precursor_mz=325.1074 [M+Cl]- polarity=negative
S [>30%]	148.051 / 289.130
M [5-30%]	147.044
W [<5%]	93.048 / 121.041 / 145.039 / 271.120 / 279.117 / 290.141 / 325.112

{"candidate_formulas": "C14H18N4O3 (+0.4 ppm), C11H22ClF3N2O (+2.5 ppm), C9H18F4N4O2 (+4.9 ppm); 20 CHNOPSFCl formulas within 10 ppm", "formula": "C14H18N4O3", "precursor_ion": "C14H18ClN4O3-", "fragments": "289.130 C14H17N4O3-; 148.051 C7H6N3O-", "smiles": "O=C(CN1CCCC1CO)Nc1ccc2[nH]c(=O)[nH]c2c1", "instrument": "Bruker timsTOF Pro 2", "collision_energy": "20/40/60 eV combined", "ccs": "178.9"}
